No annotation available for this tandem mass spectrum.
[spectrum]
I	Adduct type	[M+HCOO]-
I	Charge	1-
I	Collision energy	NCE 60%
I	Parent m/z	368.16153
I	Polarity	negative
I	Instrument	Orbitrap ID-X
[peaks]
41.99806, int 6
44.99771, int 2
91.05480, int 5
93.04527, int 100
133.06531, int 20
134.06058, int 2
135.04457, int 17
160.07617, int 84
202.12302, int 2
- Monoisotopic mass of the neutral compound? 323.1634
- Identify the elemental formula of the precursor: C20H22N3O4-
- Which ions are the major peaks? 160.07617 C10H10NO-; 133.06531 C9H9O-; 93.04527 C5H5N2-; 91.05480 C7H7-; 41.99806 CNO-
- Which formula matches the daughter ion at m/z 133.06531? C9H9O-
- Neutral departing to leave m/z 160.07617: C10H12N2O3
- Telltale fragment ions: 41.99806 = cyanate
- From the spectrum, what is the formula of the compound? C19H21N3O2
- Hydrogen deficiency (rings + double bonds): 11
- Substructures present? amide; benzene ring; pyridine; piperidine
- Best-matching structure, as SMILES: Cc1ccc(C(=O)N2CCCC(C(=O)Nc3ccncc3)C2)cc1
